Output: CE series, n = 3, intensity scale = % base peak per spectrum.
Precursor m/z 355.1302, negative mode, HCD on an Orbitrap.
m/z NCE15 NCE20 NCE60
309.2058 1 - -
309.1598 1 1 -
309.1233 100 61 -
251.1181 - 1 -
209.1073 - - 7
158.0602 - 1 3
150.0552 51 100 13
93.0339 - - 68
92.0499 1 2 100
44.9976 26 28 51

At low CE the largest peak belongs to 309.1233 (C18H17N2O3-); by high CE, 92.0499 (C6H6N-) is largest.
adduct: [M+HCOO]-
formula: C18H18N2O3
name: N-(5-oxo-1-phenylpyrrolidin-3-yl)-2-phenoxyacetamide
smiles: O=C(COc1ccccc1)NC1CC(=O)N(c2ccccc2)C1
